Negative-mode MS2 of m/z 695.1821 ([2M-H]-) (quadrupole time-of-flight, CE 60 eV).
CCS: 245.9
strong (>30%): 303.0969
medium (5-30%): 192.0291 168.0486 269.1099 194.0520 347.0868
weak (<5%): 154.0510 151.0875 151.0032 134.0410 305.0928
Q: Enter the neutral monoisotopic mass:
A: 348.0944
Q: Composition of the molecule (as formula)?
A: C17H17FN2O3S
Q: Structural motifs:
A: carboxylic acid, amide, benzene ring, piperidine, thiazole, aryl fluoride
Q: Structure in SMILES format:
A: O=C(O)C1CCCCN1C(=O)c1cnc(Cc2ccc(F)cc2)s1
